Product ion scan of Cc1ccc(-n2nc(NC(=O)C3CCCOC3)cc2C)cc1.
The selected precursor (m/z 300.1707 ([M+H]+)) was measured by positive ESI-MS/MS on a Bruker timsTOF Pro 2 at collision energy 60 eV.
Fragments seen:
strong (>30%): 91.055 130.066 131.072 132.078 144.080 147.092 155.061 156.069
CCS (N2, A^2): 176.4
